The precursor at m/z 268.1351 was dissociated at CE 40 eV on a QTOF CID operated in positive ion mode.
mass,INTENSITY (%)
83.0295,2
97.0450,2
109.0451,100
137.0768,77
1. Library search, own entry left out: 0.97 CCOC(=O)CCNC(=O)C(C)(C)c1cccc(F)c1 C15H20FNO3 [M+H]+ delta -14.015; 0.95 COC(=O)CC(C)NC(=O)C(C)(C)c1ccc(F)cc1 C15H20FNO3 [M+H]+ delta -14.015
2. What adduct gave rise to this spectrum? [M+H]+
3. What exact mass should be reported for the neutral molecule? 267.1271
4. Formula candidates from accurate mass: C14H18FNO3 (+2.8 ppm), C9H19ClFN5O (+6.0 ppm), C17H17NO2 (+7.1 ppm); 16 CHNOPSFCl formulas within 10 ppm
5. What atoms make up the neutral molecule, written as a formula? C14H18FNO3
6. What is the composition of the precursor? C14H19FNO3+
7. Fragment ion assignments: 137.0768 C9H10F+, 109.0451 C7H6F+
8. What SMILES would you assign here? CC(CC(=O)O)NC(=O)C(C)(C)c1cccc(F)c1
